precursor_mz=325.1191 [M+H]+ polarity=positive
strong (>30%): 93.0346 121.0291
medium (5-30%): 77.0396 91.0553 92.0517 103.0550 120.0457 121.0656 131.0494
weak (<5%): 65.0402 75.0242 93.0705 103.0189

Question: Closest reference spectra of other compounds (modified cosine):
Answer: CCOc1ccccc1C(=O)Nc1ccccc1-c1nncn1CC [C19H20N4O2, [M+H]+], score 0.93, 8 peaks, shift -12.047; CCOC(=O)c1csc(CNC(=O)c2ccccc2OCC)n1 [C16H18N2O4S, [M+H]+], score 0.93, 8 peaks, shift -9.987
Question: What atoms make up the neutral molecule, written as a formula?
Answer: C18H16N2O4
Question: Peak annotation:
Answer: 131.0494 C9H7O+, 121.0291 C7H5O2+, 103.0550 C8H7+, 93.0346 C6H5O+, 77.0396 C6H5+
Question: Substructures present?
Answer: amide; imide; benzene ring
Question: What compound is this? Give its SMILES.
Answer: CCOc1ccccc1C(=O)Nc1ccc2c(c1)C(=O)N(C)C2=O
Question: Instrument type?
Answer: Bruker timsTOF Pro 2
Question: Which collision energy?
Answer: 60 eV
Question: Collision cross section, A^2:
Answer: 180.7
